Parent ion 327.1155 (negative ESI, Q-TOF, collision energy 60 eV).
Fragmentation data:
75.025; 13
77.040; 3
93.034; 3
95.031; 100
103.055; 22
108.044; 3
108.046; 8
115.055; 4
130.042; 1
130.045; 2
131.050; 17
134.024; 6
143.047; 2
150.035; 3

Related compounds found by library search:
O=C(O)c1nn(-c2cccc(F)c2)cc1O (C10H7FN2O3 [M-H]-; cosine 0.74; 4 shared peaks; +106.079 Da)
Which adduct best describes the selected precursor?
[M-H]-
Neutral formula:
C18H17FN2O3
Major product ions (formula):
131.050 C9H7O-, 103.055 C8H7-, 95.031 C6H4F-
Groups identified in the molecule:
amide; benzene ring; aryl fluoride
Proposed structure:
NC(=O)C(NC(=O)C1OCCc2ccccc21)c1ccc(F)cc1
